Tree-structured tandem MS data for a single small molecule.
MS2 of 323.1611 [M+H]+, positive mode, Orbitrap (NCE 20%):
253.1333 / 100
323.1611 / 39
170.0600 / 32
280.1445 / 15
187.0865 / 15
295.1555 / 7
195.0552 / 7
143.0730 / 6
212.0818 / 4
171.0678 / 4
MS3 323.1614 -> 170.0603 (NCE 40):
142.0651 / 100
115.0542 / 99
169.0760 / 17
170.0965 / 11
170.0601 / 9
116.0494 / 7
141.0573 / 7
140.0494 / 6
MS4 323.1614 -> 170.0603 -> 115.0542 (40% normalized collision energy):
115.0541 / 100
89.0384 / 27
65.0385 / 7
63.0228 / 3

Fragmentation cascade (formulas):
C17H19N6O+ -(C6H11N5)-> C11H8NO+ -(C2HNO)-> C9H7+
What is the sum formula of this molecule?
C17H18N6O
Canonical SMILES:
Cc1ccnc2ccc(C(=O)NC3(c4nn[nH]n4)CCCC3)cc12
